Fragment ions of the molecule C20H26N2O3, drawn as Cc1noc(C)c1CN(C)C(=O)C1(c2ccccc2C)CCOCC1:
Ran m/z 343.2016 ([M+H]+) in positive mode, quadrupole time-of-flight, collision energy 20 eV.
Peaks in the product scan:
110.061|209 <C6H8NO+>, 131.086|84 <C10H11+>, 157.102|36 <C12H13+>, 175.113|999 <C12H15O+>
232.133|26 <C14H18NO2+>, 234.149|108 <C14H20NO2+>, 246.149|120 <C15H20NO2+>, 343.202|159 <C20H27N2O3+>
